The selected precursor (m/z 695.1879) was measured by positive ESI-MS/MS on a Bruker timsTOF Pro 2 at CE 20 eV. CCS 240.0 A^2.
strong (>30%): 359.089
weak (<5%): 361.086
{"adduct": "[2M+Na]+", "formula": "C15H17ClN4O3", "precursor_ion": "C30H34Cl2N8NaO6+"}
